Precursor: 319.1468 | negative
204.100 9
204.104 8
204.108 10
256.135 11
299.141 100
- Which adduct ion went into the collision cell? [M-H]-
- Which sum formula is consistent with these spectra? C17H21FN2O3
- Which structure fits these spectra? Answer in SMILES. NC(=O)C1CC(F)CN1C(=O)c1cccc(OC2CCCC2)c1
- Which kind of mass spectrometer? Bruker timsTOF Pro 2
- CE: 20 eV
- Collision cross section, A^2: 175.5
